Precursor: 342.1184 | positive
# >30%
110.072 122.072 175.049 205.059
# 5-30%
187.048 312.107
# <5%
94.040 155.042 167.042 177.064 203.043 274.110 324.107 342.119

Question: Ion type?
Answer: [M+H]+
Question: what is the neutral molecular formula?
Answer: C14H14F3N5O2
Question: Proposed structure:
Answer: O=C(Cn1nc(C(F)(F)F)c2c1CCOC2)N1CCn2nccc21
Question: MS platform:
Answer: Bruker timsTOF Pro 2
Question: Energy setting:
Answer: 40 eV
Question: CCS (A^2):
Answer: 175.2
